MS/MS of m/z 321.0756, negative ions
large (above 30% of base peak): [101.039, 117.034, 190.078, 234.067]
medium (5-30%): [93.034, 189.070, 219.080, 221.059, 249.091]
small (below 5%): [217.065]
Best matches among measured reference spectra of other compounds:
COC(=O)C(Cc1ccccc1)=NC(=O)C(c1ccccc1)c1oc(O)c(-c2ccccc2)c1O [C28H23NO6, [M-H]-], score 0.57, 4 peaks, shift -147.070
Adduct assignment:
[M-H]-
exact_mass_neutral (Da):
322.0841
Formulas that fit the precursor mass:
C10H20ClFO8 (-0.6 ppm), C19H14O5 (-3.9 ppm), C7H11F5N6O3 (+5.0 ppm); 44 CHNOPSFCl formulas within 5 ppm
Candidate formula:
C19H14O5
Calculated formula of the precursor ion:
C19H13O5-
Peak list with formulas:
234.067 C16H10O2-; 190.078 C15H10-; 117.034 C8H5O-
State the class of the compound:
Organoheterocyclic compounds > Dihydrofurans
Compound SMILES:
COC(=O)C(=C1OC(=O)C(c2ccccc2)=C1O)c1ccccc1
Putative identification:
vulpinic acid
What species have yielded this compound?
Pulveroboletus ravenelii, Tylimanthus tenellus, among others
Instrument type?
Orbitrap ID-X
Which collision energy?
NCE 60%
